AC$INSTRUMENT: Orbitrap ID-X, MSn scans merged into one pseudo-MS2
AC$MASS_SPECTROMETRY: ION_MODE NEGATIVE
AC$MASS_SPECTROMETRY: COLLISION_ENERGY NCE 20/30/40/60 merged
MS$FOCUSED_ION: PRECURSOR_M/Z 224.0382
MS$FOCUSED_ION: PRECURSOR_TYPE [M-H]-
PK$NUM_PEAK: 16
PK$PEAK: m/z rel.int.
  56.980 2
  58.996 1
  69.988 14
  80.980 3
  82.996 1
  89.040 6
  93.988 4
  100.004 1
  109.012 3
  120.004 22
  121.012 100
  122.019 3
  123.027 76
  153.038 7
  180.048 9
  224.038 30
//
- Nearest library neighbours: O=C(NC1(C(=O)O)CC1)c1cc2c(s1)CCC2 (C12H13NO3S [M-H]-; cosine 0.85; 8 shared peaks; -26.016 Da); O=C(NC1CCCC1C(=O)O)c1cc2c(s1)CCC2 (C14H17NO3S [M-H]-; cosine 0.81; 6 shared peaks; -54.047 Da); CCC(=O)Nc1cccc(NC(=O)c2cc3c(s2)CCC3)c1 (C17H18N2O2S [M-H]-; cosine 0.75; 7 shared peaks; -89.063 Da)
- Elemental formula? C10H11NO3S
- What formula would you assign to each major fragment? 180.048 C9H10NOS-; 153.038 C8H9OS-; 123.027 C7H7S-; 121.012 C7H5S-; 120.004 C7H4S-
- Elucidated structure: O=C(O)CNC(=O)c1cc2c(s1)CCC2
